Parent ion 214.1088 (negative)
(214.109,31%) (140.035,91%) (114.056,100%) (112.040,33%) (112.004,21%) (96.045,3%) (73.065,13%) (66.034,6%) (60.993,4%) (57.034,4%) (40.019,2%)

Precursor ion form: [M-H]-. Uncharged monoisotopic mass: 215.1158. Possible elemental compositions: C10H17NO4 (+1.5 ppm), C11H13N5 (-4.7 ppm). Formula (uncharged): C10H17NO4. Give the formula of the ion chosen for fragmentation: C10H16NO4-. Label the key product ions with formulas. 140.035 C6H6NO3-, 114.056 C5H8NO2-, 112.040 C5H6NO2-, 112.004 C4H2NO3-, 73.065 C4H9O-, 66.034 C4H4N-, 57.034 C3H5O-. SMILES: CC(C)(C)OC(=O)N1CCCC1C(=O)O. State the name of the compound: N-Boc-D-proline. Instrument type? Orbitrap ID-X. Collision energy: NCE 30%.
